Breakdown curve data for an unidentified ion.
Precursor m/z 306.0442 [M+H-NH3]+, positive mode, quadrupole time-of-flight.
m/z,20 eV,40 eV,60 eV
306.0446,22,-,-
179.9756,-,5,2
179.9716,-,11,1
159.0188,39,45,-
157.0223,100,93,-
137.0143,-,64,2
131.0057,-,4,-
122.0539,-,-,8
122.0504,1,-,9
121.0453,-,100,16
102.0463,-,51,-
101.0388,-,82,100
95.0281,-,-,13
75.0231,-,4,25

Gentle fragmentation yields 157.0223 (C8H7ClF+) as the main ion, while stronger fragmentation makes 101.0388 (C8H5+) the main ion.
fragments: 157.0223 C8H7ClF+; 121.0453 C8H6F+; 101.0388 C8H5+; 95.0281 C6H4F+; 75.0231 C6H3+
formula: C14H12ClFN4O2
smiles: C(CNC(=O)c1nccnc1C(N)=O)c1ccc(F)cc1Cl
name: N2-[2-(2-chloro-4-fluorophenyl)ethyl]pyrazine-2,3-dicarboxamide
